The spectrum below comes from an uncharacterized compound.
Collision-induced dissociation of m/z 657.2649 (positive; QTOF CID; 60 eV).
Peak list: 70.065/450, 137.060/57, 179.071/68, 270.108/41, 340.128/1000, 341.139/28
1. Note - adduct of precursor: [2M+Na]+
2. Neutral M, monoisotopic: 317.1376
3. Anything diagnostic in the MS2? 70.065 = pyrrolinium (proline/pyrrolidine immonium)
4. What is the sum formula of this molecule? C16H19N3O4
5. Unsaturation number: 9
6. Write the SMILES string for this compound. COc1ccc(OCCC(=O)N2CCCC2c2ncon2)cc1
